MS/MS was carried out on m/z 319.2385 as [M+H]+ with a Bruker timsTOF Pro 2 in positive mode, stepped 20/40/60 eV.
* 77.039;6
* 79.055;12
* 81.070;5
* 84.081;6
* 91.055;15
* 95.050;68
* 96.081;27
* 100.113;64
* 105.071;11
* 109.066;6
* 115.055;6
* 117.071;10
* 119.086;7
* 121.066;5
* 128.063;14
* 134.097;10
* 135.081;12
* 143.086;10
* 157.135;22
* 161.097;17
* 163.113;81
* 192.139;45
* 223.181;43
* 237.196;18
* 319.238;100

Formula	C19H30N2O2
Fragments	237.196 C14H25N2O+; 223.181 C13H23N2O+; 192.139 C12H18NO+; 163.113 C11H15O+; 157.135 C8H17N2O+; 100.113 C6H14N+; 96.081 C6H10N+; 95.050 C6H7O+
Rdbe	6
Groups	amide; tertiary amine; piperidine; furan
Smiles	Cc1ccc(C2CCCCCN2CC(=O)N2CCCC(C)C2)o1
